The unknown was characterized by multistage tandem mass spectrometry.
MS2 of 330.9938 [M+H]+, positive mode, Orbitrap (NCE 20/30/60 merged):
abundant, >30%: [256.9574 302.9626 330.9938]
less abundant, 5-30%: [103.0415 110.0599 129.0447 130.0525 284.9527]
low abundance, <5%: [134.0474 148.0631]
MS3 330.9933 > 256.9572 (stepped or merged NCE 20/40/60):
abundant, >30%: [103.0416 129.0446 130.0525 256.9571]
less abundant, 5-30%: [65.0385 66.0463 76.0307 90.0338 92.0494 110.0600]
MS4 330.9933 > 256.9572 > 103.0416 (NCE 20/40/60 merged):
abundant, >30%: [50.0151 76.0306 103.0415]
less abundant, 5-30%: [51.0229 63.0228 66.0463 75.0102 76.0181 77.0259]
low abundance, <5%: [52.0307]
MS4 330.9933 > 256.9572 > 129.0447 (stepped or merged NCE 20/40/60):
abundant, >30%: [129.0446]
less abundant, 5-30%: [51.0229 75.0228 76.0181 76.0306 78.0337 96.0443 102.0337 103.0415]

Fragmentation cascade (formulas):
C11H12IN2O2+ -(C3H6O2)-> C8H6IN2+ -(HI)-> C8H5N2+
1. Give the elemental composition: C11H11IN2O2
2. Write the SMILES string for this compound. c1(I)c(C(=O)OCC)nc2cc(C)ccn12
